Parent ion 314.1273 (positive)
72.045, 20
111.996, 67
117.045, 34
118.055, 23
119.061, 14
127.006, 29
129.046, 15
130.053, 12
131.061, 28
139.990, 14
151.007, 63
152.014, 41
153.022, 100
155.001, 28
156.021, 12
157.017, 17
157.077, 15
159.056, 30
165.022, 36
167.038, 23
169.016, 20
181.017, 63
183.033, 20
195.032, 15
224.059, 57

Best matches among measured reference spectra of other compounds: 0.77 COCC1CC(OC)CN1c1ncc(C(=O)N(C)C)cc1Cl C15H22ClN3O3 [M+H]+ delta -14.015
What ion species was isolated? [M+H]+
Formulas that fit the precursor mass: C9H17F2N5O5 (+0.8 ppm), C10H21FN3O5P (-0.8 ppm), C14H20ClN3O3 (+2.2 ppm), C13H20N3O4P (+2.8 ppm), C15H15N5O3 (+8.1 ppm); 36 CHNOPSFCl formulas within 10 ppm
Neutral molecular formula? C14H20ClN3O3
Suggested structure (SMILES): N(C)(C)C(=O)c1cnc(N2CC(OC)CC2CO)c(Cl)c1
MS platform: Bruker timsTOF Pro 2
Collision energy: 60 eV
CCS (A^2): 173.8
